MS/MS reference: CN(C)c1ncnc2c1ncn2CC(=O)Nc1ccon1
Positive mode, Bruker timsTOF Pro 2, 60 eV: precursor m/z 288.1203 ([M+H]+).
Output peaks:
S [>30%] at m/z 79.030 [C4H3N2+], 81.046 [C4H5N2+], 106.041, 108.057, 120.051, 133.052 [C6H5N4+], 134.059, 135.067 [C6H7N4+].
